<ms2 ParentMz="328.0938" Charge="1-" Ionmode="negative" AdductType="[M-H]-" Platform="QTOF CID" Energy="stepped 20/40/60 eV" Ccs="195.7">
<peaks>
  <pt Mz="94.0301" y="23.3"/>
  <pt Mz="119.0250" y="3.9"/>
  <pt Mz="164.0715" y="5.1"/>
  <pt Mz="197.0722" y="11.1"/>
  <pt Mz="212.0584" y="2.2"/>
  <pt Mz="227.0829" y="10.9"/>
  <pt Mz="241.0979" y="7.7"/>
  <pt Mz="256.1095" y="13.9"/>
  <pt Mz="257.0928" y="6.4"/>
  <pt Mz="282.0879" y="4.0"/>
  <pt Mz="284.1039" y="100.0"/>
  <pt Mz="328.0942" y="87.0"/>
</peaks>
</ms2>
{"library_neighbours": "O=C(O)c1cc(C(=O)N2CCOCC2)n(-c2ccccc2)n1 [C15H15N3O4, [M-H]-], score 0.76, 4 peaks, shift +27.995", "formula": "C16H15N3O5", "fragments": "284.1039 C15H14N3O3-; 282.0879 C15H12N3O3-; 257.0928 C14H13N2O3-; 256.1095 C14H14N3O2-; 227.0829 C13H11N2O2-; 197.0722 C12H9N2O-; 164.0715 C9H10NO2-; 94.0301 C5H4NO-", "smiles": "COc1ccnc(C(=O)Nc2ccc(C(=O)NCC(=O)O)cc2)c1"}
